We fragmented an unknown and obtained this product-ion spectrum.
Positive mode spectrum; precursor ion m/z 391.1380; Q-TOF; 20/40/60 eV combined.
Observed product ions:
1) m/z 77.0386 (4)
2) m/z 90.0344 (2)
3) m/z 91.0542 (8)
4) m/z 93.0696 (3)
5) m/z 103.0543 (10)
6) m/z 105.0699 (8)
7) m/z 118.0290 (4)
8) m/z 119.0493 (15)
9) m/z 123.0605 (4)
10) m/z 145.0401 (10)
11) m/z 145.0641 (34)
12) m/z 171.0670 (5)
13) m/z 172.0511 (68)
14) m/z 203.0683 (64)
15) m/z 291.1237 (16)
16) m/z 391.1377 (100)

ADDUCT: [M+H]+
NEUTRAL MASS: 390.1304
FRAGMENTS: 291.1237 C17H15N4O+, 203.0683 C10H10F3O+, 119.0493 C8H7O+
FORMULA: C19H17F3N4O2
RDBE: 12
GROUPS: amide; benzene ring; trifluoromethyl
SMILES: c1(COCC(F)(F)F)ccc(CNC(=O)c2ccc(-n3cncn3)cc2)cc1
NAME: 4-(1H-1,2,4-triazol-1-yl)-N-({4-[(2,2,2-trifluoroethoxy)methyl]phenyl}methyl)benzamide
